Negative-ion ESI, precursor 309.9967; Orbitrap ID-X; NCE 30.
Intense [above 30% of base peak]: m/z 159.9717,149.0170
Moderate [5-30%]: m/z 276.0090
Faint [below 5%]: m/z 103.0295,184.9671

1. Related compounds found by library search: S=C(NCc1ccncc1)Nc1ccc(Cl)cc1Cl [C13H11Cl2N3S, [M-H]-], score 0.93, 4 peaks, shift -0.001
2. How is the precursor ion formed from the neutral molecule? [M-H]-
3. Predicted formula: C13H11Cl2N3S
4. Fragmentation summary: 276.0090 C13H8Cl2N3-, 159.9717 C6H4Cl2N-
5. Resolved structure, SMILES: SC(=NCc1cccnc1)Nc1ccc(Cl)c(Cl)c1
